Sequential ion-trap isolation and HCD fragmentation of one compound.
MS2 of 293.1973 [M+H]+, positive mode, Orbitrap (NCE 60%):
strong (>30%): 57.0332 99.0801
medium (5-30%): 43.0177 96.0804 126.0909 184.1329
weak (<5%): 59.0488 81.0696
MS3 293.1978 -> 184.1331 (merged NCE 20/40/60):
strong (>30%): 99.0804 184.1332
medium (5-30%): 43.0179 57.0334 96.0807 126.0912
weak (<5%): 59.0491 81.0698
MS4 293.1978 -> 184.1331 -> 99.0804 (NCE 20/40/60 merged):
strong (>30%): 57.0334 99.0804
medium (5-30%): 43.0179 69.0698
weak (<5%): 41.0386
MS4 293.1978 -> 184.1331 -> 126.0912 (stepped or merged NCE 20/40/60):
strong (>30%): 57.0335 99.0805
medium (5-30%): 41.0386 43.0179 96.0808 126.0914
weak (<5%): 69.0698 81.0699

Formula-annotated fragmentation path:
C15H25N4O2+ -(C5H7N3)-> C10H18NO2+ -(C4H7NO)-> C6H11O+
C15H25N4O2+ -(C5H7N3)-> C10H18NO2+ -(C3H6O)-> C7H12NO+
Which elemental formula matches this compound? C15H24N4O2
Any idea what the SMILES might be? CC(Cn1cc(C2CC2)nn1)NC(=O)C1(C)CCCOC1
